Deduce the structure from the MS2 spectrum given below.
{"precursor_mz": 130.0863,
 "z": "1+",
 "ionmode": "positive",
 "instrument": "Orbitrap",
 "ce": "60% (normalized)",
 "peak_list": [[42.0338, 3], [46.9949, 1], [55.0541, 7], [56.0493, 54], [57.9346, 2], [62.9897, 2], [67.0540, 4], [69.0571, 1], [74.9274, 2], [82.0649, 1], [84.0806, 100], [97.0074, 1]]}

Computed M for [M+H]+: 130.0863 - 1.0073 = 129.0790
At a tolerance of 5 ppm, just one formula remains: C6H11NO2, with +0.3 ppm error and an RDBE of 2.
Breaking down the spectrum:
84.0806 C5H10N+, loss of formic acid (or H2O + CO) (CH2O2); tetrahydropyridinium (piperidine type)
67.0540 C5H7+, loss of CH5NO2
56.0493 C3H6N+, loss of C3H6O2
55.0541 C4H7+, loss of glycine (C2H5NO2)
42.0338 C2H4N+, loss of C4H8O2
Possible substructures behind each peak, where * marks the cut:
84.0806 *C1CCCCN1
56.0493 *CCCN*
55.0541 *CCCC*
Which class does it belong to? Amino acids, peptides, and analogues
Taxa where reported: Phaseolus vulgaris, Lunaria annua, among others
This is L-pipecolate (C6H11NO2): OC(=O)C1CCCCN1
